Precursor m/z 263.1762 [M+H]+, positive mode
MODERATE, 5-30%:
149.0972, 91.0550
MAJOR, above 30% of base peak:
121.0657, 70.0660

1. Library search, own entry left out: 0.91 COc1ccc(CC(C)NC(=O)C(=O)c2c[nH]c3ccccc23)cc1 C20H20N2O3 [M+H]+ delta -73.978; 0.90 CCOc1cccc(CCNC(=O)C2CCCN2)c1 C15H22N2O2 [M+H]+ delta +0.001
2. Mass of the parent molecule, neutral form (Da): 262.1681
3. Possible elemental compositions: C8H22N8S (+0.4 ppm), C15H22N2O2 (+3.0 ppm), C10H23ClN6 (+6.3 ppm); 8 CHNOPSFCl formulas within 10 ppm
4. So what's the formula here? C15H22N2O2
5. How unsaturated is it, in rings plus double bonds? 6
6. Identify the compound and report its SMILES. COc1cccc(CC(C)NC(=O)C2CCCN2)c1
7. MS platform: Bruker timsTOF Pro 2
8. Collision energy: 40 eV
9. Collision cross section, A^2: 159.3
